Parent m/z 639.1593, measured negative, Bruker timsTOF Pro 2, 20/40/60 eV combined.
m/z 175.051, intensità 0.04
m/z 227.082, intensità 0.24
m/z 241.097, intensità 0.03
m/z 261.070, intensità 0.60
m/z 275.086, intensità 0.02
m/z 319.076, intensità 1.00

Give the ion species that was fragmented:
[2M-H]-
Formula:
C15H16N2O4S
Groups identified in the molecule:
carboxylic acid, amide, benzene ring, thiazole
Compound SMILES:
CC(C)c1nc(C(=O)Nc2cccc(OCC(=O)O)c2)cs1
Name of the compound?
2-{3-[2-(propan-2-yl)-1,3-thiazole-4-amido]phenoxy}acetic acid
